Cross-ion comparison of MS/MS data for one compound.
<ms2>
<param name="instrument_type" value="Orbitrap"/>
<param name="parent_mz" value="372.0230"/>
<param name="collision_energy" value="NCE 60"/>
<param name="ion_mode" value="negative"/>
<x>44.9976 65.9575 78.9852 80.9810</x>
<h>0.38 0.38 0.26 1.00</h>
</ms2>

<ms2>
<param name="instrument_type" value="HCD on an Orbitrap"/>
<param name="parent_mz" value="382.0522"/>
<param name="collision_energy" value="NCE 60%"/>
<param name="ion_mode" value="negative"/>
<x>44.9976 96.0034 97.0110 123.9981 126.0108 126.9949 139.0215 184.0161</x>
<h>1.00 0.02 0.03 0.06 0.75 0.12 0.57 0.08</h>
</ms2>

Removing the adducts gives 337.0536 from 372.0230 as [M+Cl]-, 337.0540 from 382.0522 as [M+HCOO]-.
Q: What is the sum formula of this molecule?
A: C16H16ClNO3S
Q: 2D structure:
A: CC(=O)c1ccc(CCNC(=O)COc2ccc(Cl)cc2)s1
